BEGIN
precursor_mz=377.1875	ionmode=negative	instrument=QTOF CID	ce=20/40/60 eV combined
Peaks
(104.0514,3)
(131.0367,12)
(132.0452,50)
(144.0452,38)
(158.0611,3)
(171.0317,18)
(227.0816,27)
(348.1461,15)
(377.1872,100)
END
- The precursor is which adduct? [M-H]-
- Neutral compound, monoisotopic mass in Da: 378.1943
- Formula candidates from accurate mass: C16H32ClN4O2P (-1.0 ppm), C23H26N2O3 (+1.1 ppm), C15H30N4O5S (+2.9 ppm), C13H24F6N6 (-5.0 ppm), C11H23F5N8O (+8.7 ppm); 63 CHNOPSFCl formulas within 10 ppm
- Molecular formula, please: C23H26N2O3
- Compute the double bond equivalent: 12
- Which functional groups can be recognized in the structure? amide; methoxy; benzene ring; indole
- SMILES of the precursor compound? COc1ccccc1CN(C(=O)Cc1c[nH]c2cccc(OCC)c12)C1CC1
